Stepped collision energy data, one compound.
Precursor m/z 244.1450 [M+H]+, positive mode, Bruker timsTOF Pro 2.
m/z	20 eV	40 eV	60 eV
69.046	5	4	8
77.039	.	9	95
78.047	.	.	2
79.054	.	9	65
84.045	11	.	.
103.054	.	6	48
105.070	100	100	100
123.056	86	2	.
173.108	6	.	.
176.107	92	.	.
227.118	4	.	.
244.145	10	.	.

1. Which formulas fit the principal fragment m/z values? 176.107 C11H14NO+; 123.056 C6H7N2O+; 105.070 C8H9+; 103.054 C8H7+; 84.045 C4H6NO+; 79.054 C6H7+; 77.039 C6H5+
2. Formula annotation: C14H17N3O
3. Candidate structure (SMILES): Cc1cccc(CNC(=O)CCn2cccn2)c1
